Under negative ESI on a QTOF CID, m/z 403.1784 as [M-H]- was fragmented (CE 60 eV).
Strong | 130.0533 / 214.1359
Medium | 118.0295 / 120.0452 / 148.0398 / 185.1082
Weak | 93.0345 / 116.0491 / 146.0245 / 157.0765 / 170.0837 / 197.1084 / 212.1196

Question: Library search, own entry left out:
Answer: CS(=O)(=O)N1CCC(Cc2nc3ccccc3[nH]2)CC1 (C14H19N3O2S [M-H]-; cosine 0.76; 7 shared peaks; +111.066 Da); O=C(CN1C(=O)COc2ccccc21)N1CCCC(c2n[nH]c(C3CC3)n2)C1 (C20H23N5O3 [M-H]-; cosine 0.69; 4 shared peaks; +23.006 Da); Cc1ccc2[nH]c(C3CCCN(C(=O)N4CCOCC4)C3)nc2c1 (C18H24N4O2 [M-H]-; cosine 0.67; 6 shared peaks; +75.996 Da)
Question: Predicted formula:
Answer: C23H24N4O3
Question: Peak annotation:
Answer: 214.1359 C13H16N3-; 185.1082 C12H13N2-; 130.0533 C8H6N2-; 120.0452 C7H6NO-; 118.0295 C7H4NO-
Question: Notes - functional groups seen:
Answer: amide; lactam; benzene ring; piperidine; imidazole
Question: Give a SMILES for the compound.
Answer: O=C(CN1C(=O)COc2ccccc21)N1CCC(Cc2nc3ccccc3[nH]2)CC1
